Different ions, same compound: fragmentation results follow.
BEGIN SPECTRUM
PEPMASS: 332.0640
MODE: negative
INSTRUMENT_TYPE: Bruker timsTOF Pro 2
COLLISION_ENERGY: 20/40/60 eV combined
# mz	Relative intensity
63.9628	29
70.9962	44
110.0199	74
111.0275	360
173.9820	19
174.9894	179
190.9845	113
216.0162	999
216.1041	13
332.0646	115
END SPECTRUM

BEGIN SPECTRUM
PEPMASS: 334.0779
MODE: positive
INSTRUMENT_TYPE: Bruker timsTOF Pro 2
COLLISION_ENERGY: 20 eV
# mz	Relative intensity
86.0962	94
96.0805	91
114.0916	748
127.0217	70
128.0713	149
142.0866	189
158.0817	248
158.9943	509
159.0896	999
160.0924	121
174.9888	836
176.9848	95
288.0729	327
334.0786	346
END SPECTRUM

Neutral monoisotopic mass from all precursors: 333.0713 from 332.0640 as [M-H]-, 333.0706 from 334.0779 as [M+H]+.
Formula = C13H19NO5S2
Fragments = from the [M+H]+ precursor, 288.0729 C12H18NO3S2+, 174.9888 C6H7O2S2+, 159.0896 C7H13NO3+, 158.9943 C6H7OS2+, 114.0916 C6H12NO+
Smiles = Cc1cc(C)c(S(=O)(=O)N2CC(C)(C)OCC2C(=O)O)s1
